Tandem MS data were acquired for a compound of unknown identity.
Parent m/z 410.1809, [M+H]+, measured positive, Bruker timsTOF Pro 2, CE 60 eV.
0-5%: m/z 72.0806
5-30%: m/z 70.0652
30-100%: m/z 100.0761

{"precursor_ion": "C19H23F3N5O2+", "diagnostic_ions": "100.0761 = methylene-morpholinium", "formula": "C19H22F3N5O2", "smiles": "O=C(CN1CCOCC1)N1CCN(c2nc(C(F)(F)F)nc3ccccc23)CC1"}
